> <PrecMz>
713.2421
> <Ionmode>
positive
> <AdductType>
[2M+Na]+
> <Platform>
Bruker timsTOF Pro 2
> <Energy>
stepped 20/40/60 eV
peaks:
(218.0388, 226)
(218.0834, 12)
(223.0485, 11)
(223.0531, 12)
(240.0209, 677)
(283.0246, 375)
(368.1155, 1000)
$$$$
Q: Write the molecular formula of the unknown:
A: C16H19N5O2S
Q: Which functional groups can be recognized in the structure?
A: amide, imide, urea, thioether, benzene ring
Q: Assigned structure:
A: O=C(CSc1nncn1-c1ccccc1)NC(=O)NC1CCCC1
